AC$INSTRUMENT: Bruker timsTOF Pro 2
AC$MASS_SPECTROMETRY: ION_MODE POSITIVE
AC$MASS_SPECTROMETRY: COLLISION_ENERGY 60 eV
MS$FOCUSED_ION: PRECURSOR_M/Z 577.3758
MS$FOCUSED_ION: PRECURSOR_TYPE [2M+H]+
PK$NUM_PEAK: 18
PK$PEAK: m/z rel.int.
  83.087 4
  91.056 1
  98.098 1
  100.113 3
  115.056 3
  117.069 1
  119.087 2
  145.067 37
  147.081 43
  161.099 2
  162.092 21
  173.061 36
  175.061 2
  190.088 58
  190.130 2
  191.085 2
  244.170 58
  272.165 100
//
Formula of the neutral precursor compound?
C17H24N2O2
Determine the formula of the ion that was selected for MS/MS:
C34H49N4O4+
Molecular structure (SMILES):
c12c(OC)cccc1C(N)(C(=O)NC1CC(C)(C)C1)CC2
